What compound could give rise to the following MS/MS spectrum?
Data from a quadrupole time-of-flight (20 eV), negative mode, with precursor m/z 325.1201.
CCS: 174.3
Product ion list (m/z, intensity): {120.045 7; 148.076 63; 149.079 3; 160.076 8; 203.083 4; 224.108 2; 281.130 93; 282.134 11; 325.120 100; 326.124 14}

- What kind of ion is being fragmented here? [M-H]-
- Chemical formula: C18H18N2O4
- Moieties: carboxylic acid; amide; benzene ring
- Any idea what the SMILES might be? CNC(=O)c1cccc(CCNC(=O)c2ccc(C(=O)O)cc2)c1
